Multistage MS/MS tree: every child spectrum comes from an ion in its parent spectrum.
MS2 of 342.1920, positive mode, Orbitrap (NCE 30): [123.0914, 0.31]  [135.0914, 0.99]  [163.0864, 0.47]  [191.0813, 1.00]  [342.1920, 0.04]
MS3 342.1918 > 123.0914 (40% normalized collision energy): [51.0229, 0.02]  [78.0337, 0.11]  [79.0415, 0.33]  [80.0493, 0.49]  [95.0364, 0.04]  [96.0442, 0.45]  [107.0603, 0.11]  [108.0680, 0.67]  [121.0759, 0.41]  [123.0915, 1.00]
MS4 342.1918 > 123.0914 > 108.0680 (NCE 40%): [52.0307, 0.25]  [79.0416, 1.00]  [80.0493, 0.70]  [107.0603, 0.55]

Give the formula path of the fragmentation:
C18H24N5O2+ -(C11H13N3O2)-> C7H11N2+ -(CH3)-> C6H8N2+
State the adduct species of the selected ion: [M+H]+. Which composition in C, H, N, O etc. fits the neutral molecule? C18H23N5O2. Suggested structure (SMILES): CC(C(=O)NCc1cccnc1N(C)C)n1nc2c(cc1=O)CCC2.
